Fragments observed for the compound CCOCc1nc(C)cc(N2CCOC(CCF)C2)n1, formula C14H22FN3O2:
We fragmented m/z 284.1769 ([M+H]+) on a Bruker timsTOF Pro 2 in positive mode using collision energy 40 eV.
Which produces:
104.087 0.19 [C5H11FN+]
107.061 1.00 [C6H7N2+]
132.082 0.90 [C6H11FNO+]
135.081 0.47
148.087 0.26 [C8H10N3+]
156.082 0.50
162.103 0.26 [C9H12N3+]
168.093 0.21 [C8H11FN3+]
191.106 0.59
238.135 0.51 [C12H17FN3O+]
256.146 0.20 [C12H19FN3O2+]
284.177 0.83 [C14H23FN3O2+]
